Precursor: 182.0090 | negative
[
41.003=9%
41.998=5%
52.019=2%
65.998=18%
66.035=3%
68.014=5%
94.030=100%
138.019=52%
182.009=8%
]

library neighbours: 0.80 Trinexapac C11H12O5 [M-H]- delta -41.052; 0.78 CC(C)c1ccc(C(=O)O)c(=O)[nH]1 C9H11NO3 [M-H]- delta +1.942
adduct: [M-H]-
candidate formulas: C5H7F2NO2S (-1.5 ppm), C7H5NO5 (-2.7 ppm), C8H6FNOS (+4.7 ppm)
formula: C7H5NO5
smiles: O=C(O)c1cc(=O)cc(C(=O)O)[nH]1
name: Chelidamic acid
instrument: Orbitrap ID-X, MSn scans merged into one pseudo-MS2
collision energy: NCE 20/30/40/60 merged
